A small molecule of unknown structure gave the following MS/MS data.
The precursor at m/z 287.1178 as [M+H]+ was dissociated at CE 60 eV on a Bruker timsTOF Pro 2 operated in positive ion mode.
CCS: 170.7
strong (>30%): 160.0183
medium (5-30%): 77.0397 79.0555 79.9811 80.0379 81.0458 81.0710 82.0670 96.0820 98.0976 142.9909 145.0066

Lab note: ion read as [M+H]+, so M = 287.1178 - 1.0073 = 286.1105 Da.
Mass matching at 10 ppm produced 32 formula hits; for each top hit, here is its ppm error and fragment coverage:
C11H15F5N2O +0.2 ppm, 85%
C19H14N2O -0.3 ppm, 78%
C9H12F2N8O +1.1 ppm, 78%
C11H18N4O3S +2.0 ppm, 95%
C8H16F2N4O5 +5.8 ppm, 77%
Result: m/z 79.9811 explained (H2NO2S+, C11H18N4O3S); not explained (C11H15F5N2O).
Fragment-based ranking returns C11H18N4O3S; error = +2.0 ppm, RDBE = 5.
Key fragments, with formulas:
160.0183 C4H6N3O2S+, loss of C7H13NO
96.0820 C6H10N+, loss of C5H9N3O3S
80.0379 C4H4N2+, loss of C7H15N2O3S
79.9811 H2NO2S+, loss of C11H17N3O
79.0555 C6H7+, loss of C5H12N4O3S
Note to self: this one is CC(C)C1CCN1C(=O)Cn1cc(S(N)(=O)=O)cn1, C11H18N4O3S.
